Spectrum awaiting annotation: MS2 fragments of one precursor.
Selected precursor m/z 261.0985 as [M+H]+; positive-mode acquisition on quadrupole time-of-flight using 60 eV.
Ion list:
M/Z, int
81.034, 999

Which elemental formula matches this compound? C12H12N4O3
What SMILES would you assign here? Cn1c(NCc2ccoc2)c(C#N)c(=O)n(C)c1=O
